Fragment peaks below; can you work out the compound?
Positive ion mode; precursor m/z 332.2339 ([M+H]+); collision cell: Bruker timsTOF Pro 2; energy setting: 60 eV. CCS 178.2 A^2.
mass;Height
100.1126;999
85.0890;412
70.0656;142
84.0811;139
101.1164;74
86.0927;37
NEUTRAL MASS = 331.2260
PRECURSOR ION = C19H30N3O2+
FRAGMENTS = 100.1126 C6H14N+; 85.0890 C5H11N+; 84.0811 C5H10N+; 70.0656 C4H8N+
DIAGNOSTIC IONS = 70.0656 = pyrrolinium (proline/pyrrolidine immonium)
FORMULA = C19H29N3O2
RDBE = 7
GROUPS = amide; lactam; tertiary amine; benzene ring
SMILES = CC(C)C(C(=O)NCC1CC(=O)N(C)C1c1ccccc1)N(C)C
